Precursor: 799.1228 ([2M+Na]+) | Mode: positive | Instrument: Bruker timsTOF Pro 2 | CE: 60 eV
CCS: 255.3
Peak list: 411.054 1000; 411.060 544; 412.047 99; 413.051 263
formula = C17H16N4O3S2
